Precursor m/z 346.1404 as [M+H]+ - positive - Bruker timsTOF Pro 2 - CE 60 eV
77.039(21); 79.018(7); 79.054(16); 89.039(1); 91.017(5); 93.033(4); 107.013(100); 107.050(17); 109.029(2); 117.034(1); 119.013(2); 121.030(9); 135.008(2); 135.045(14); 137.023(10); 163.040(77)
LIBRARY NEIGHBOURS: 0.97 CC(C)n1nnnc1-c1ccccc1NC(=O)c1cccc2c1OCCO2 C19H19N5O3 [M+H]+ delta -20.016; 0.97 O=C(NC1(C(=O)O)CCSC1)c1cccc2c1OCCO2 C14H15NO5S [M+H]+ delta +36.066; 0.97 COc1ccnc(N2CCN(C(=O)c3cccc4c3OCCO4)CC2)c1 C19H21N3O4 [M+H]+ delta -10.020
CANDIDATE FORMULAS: C10H19N9O3S (-0.1 ppm), C17H19N3O5 (+1.9 ppm), C14H26ClF2NO2S (-2.8 ppm); 64 CHNOPSFCl formulas within 10 ppm
FORMULA: C17H19N3O5
FRAGMENTS: 163.040 C9H7O3+; 107.013 C6H3O2+; 77.039 C6H5+
DIAGNOSTIC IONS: 77.039 = phenyl
GROUPS: amide; benzene ring; morpholine
SMILES: Cc1nnc(C2CN(C(=O)c3cccc4c3OCCO4)CC(C)O2)o1
